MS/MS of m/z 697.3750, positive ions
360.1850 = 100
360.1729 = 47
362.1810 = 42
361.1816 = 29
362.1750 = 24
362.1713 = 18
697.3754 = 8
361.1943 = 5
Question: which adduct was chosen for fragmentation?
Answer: [2M+Na]+
Question: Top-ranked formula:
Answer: C18H28ClN3O
Question: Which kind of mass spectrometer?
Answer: Bruker timsTOF Pro 2
Question: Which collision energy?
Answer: 20 eV
Question: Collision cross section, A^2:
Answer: 264.1
